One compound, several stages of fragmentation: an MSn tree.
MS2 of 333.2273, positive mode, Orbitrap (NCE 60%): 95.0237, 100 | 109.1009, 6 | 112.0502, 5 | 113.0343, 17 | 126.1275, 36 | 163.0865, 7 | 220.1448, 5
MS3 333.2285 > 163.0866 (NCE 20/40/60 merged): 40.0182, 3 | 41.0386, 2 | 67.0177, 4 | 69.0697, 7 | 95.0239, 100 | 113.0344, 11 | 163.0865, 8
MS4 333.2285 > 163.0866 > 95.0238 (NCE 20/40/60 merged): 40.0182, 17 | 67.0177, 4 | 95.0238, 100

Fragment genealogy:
C18H29N4O2+ -(C9H18N2O)-> C9H11N2O+ -(C5H8)-> C4H3N2O+
ADDUCT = [M+H]+
FORMULA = C18H28N4O2
SMILES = CC1(C)CCC(NC(=O)c2ccnn2C2CCCC2)(C(N)=O)CC1
